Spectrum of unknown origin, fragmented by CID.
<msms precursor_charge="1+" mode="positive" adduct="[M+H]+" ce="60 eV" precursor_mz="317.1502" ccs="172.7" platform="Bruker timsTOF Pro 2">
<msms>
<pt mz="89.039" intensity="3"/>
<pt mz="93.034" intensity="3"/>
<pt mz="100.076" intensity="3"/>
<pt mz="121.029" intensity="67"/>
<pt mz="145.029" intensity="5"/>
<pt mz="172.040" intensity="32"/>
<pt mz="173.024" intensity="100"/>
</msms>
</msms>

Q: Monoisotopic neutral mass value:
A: 316.1423
Q: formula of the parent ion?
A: C17H21N2O4+
Q: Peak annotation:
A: 173.024 C10H5O3+; 172.040 C10H6NO2+; 145.029 C9H5O2+; 100.076 C5H10NO+
Q: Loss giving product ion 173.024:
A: C7H16N2O
Q: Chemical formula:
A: C17H20N2O4
Q: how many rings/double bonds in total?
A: 9
Q: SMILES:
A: C1CN(CCCNC(=O)c2coc3ccccc3c2=O)CCO1
